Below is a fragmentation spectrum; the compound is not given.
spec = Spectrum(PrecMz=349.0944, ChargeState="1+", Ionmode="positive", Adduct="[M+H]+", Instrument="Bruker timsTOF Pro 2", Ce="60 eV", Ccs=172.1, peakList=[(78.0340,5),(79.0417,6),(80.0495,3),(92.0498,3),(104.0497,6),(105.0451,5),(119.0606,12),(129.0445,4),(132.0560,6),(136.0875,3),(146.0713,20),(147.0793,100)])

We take [M+H]+, so the intact neutral weighs 349.0944 - 1.0073 = 348.0871 Da.
Accurate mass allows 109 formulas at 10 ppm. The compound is C13H15F3N4O2S (+1.0 ppm, 7 rings plus double bonds).
Fragment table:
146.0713 C8H8N3+, loss of C5H8F3NO2S
132.0560 C7H6N3+, loss of C6H10F3NO2S
129.0445 C8H5N2+, loss of C5H11F3N2O2S
It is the C13H15F3N4O2S compound drawn as C=CCN(CC(F)(F)F)S(=O)(=O)c1cnc2c(c1)c(C)nn2C.
